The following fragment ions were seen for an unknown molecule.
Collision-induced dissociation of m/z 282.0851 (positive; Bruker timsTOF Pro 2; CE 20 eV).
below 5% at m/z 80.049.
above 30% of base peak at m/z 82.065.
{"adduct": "[M+H]+", "formula": "C13H10F3N3O", "smiles": "Fc1cc(-c2noc(C3NCC4CC43)n2)cc(F)c1F", "name": "rac-(1R,2S,5S)-2-[3-(3,4,5-trifluorophenyl)-1,2,4-oxadiazol-5-yl]-3-azabicyclo[3.1.0]hexane"}
